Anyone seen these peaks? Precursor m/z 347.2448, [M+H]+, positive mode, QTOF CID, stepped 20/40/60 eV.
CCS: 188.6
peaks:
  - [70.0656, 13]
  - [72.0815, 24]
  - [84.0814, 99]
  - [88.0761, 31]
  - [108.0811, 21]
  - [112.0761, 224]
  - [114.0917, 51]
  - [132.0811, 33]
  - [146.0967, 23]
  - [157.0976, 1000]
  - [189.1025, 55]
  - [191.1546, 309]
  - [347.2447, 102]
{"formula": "C19H30N4O2", "smiles": "CN1CCOC(CNC(=O)N2CCC(N(C)c3ccccc3)CC2)C1"}
